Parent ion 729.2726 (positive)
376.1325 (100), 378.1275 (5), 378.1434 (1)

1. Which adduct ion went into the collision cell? [2M+Na]+
2. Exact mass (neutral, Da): 353.1409
3. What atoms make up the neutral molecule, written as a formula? C16H23N3O4S
4. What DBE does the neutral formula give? 7
5. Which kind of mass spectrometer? Bruker timsTOF Pro 2
6. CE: stepped 20/40/60 eV
7. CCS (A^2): 278.1
